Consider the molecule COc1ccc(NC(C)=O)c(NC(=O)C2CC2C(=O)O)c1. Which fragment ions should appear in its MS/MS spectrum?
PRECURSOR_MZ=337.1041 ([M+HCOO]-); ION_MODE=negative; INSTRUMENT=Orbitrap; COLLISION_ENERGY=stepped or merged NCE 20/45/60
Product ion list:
strong (>30%): 172.0635 [C10H8N2O-] 190.0740 [C10H10N2O2-] 205.0975 [C11H13N2O2-] 291.0982 [C14H15N2O5-]
medium (5-30%): 122.0480 137.0714 [C7H9N2O-] 149.0350 179.0820 [C9H11N2O2-] 247.1084 [C13H15N2O3-] 249.0876 [C12H13N2O4-] 273.0876 [C14H13N2O4-]
weak (<5%): 59.0133 [C2H3O2-] 121.0402 187.0871 [C11H11N2O-] 231.0769 [C12H11N2O3-]
